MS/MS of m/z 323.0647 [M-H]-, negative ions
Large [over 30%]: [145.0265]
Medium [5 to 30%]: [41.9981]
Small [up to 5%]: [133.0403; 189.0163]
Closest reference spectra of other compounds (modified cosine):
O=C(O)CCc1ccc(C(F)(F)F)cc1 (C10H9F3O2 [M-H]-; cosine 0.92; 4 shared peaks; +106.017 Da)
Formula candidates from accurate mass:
C15H11F3N2O3 (-0.6 ppm), C11H17ClN2O7 (-1.4 ppm), C8H18ClFN2O8 (-4.9 ppm), C11H13N6O4P (-5.0 ppm); 49 CHNOPSFCl formulas within 5 ppm
Formula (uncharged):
C15H11F3N2O3
Note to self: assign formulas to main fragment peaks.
145.0265 C7H4F3-, 133.0403 C7H5N2O-, 41.9981 CNO-
Which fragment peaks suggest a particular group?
41.9981 = cyanate
Proper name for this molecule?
2-((6-Methylpyridin-2-yl)carbamoyl)-5-(trifluoromethyl)benzoic acid
Elucidated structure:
O=C(O)c1cc(C(F)(F)F)ccc1C(=O)Nc1cccc(C)n1
MS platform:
Orbitrap ID-X
Energy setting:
60% (normalized)
